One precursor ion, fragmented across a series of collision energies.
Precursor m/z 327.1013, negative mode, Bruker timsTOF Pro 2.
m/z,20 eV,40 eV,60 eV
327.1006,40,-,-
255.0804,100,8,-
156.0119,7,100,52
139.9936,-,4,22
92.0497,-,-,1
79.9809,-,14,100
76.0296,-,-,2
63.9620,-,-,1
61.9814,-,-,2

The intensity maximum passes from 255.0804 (C11H15N2O3S-) at low energy to 79.9809 (H2NO2S-) at high energy.
ADDUCT	[M-H]-
FRAGMENTS	255.0804 C11H15N2O3S-; 156.0119 C6H6NO2S-; 139.9936 C6H4O2S-; 79.9809 H2NO2S-
FORMULA	C14H20N2O5S
SMILES	CC(C)CN(CCC(=O)O)C(=O)c1ccc(S(N)(=O)=O)cc1
